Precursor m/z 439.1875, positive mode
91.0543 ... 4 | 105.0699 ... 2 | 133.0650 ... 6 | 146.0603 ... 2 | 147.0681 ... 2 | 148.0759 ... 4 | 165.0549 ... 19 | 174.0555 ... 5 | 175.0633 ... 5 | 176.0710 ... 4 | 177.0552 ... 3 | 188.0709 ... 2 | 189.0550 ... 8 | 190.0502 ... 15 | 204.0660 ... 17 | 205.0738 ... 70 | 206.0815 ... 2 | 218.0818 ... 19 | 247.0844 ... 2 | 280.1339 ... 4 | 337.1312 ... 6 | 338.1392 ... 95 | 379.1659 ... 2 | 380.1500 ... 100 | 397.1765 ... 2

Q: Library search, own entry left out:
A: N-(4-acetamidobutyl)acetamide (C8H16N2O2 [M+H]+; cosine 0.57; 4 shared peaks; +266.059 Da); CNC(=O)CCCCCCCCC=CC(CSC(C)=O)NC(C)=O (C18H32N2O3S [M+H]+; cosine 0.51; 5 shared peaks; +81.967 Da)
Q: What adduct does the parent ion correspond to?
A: [M+H]+
Q: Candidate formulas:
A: C21H27FN2O7 (0.0 ppm), C17H32ClFN6S2 (0.0 ppm), C16H28ClFN6O5 (+1.9 ppm), C24H26N2O6 (+2.6 ppm), C33H23F (+4.2 ppm); 100 CHNOPSFCl formulas within 5 ppm
Q: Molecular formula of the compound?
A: C24H26N2O6
Q: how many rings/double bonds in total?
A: 13
Q: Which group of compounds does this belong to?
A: Organoheterocyclic compounds / Benzodioxoles
Q: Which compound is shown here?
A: Brasiliamide A
Q: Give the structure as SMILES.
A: COc1cc(CC(=CNC(C)=O)N(CC(=O)Cc2ccccc2)C(C)=O)cc2c1OCO2
Q: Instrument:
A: Orbitrap ID-X
Q: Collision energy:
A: NCE 15/20/60 merged
